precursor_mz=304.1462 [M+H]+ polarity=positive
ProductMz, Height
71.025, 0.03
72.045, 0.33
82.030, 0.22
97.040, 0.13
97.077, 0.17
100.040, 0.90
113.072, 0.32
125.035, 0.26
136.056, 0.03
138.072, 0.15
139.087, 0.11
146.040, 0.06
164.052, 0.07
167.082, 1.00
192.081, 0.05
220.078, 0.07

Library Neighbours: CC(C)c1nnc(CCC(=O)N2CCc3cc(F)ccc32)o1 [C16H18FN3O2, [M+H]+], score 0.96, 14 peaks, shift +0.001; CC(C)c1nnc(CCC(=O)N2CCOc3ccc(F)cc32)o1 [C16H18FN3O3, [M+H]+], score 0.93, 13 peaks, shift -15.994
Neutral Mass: 303.1383
Candidate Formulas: C9H18FN9S (-0.2 ppm), C18H22ClNO (-0.2 ppm), C16H18FN3O2 (+2.0 ppm), C13H22ClF4N (+4.1 ppm), C19H17N3O (+5.8 ppm); 28 CHNOPSFCl formulas within 10 ppm
Formula: C16H18FN3O2
Fragments: 167.082 C8H11N2O2+, 125.035 C5H5N2O2+, 113.072 C5H9N2O+, 97.077 C5H9N2+, 72.045 C3H6NO+
Smiles: CC(C)c1nnc(CCC(=O)N2CCc3ccc(F)cc32)o1
Instrument: Bruker timsTOF Pro 2
Collision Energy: 40 eV
Ccs: 175.3
